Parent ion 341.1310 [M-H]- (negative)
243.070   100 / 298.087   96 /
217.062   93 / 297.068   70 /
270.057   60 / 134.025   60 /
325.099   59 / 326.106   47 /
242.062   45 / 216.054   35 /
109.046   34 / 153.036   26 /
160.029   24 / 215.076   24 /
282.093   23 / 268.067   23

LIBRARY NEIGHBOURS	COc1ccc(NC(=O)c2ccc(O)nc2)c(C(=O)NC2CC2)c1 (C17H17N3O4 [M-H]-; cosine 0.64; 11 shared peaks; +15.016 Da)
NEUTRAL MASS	342.1380
CANDIDATE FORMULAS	C19H19FN2O3 (+0.9 ppm), C12H25ClFN4O2P (-1.4 ppm), C13H24ClFN2O5 (+7.3 ppm); 63 CHNOPSFCl formulas within 10 ppm
FORMULA	C19H19FN2O3
FRAGMENTS	298.087 C17H13FNO3-; 297.068 C16H10FN2O3-; 270.057 C15H9FNO3-; 243.070 C14H10FNO2-; 217.062 C11H9N2O3-
SMILES	O=C(NC1CC1)c1cc(OC)ccc1NC(=O)c1cc(F)ccc1C
INSTRUMENT	Bruker timsTOF Pro 2
COLLISION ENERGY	40 eV
CCS	181.9
